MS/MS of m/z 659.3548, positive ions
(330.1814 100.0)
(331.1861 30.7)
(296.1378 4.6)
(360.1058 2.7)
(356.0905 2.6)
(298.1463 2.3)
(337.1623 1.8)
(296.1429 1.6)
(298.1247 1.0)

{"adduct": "[2M+H]+", "neutral_mass": "329.1739", "formula": "C18H23N3O3", "precursor_ion": "C36H47N6O6+", "fragments": "330.1814 C18H24N3O3+, 296.1378 C17H18N3O2+", "rdbe": "9", "groups": "amide; benzene ring; imidazole", "smiles": "O=C(CCCc1ccc2[nH]c(=O)[nH]c2c1)N1CC(C2CCOC2)C1", "instrument": "Bruker timsTOF Pro 2", "collision_energy": "20 eV", "ccs": "239.3"}
